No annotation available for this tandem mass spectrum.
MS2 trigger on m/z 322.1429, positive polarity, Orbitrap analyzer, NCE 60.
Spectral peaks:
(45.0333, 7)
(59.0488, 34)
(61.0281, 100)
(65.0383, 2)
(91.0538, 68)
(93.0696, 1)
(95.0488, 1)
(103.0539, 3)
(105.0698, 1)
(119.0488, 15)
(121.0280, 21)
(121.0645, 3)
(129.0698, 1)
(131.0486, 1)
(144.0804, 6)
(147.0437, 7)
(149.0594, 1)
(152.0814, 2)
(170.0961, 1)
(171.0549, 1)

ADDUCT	[M+H]+
FORMULA	C20H19NO3
SMILES	COCCOc1ccccc1C(=O)Nc1cccc2ccccc12
